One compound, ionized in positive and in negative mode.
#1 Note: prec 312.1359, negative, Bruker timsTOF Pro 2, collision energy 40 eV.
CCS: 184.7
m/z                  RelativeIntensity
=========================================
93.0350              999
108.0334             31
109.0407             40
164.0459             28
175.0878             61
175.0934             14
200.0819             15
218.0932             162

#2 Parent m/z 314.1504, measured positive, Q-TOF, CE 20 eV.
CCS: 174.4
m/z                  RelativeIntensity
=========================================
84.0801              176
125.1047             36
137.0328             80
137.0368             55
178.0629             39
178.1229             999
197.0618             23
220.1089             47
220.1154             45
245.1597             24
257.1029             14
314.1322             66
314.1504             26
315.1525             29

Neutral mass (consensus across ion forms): 313.1432 from 312.1359 as [M-H]-, 313.1431 from 314.1504 as [M+H]+
Give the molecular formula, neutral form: C17H19N3O3
Label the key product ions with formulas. from the [M-H]- precursor, 218.0932 C11H12N3O2-; 175.0878 C10H11N2O-; 109.0407 C5H5N2O-; 108.0334 C5H4N2O-; 93.0350 C6H5O-
Canonical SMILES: NC(=O)c1c[nH]c(C(=O)N2CCC(Oc3ccccc3)CC2)c1
Compound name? 5-(4-phenoxypiperidine-1-carbonyl)-1H-pyrrole-3-carboxamide
